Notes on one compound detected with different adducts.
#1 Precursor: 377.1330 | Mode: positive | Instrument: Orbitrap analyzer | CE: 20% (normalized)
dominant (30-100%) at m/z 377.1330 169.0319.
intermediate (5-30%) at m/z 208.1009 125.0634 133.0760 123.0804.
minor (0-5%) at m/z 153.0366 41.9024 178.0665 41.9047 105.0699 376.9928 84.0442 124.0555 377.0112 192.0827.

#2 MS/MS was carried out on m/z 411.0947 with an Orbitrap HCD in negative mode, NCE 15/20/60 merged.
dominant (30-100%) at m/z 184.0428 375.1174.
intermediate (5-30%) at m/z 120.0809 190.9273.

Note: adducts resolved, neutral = 376.1257 from 377.1330 as [M+H]+; 376.1253 from 411.0947 as [M+Cl]-.
1. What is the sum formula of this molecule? C19H21FN2O3S
2. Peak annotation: from the [M+Cl]- precursor, 375.1174 C19H20FN2O3S-
3. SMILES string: C1C(=O)N(c2ccc(F)cc2)CC1CNS(=O)(=O)c1ccc(C)c(C)c1
